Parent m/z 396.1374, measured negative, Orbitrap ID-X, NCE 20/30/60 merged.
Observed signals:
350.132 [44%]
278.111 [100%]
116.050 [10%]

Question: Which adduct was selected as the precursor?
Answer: [M+HCOO]-
Question: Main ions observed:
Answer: 350.132 C17H18F2N3O3-; 278.111 C14H14F2N3O-
Question: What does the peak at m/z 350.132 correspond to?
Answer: C17H18F2N3O3-
Question: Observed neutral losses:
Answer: CH2O2 (formic acid from the adduct) to 350.132
Question: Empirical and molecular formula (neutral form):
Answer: C17H19F2N3O3
Question: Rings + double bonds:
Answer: 9
Question: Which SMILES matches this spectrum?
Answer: n1c(C)c(C(=O)N(CCC(=O)O)Cc2ccc(F)c(F)c2)c(C)n1C
Question: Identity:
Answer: 3-{N-[(3,4-difluorophenyl)methyl]-1-(1,3,5-trimethyl-1H-pyrazol-4-yl)formamido}propanoic acid
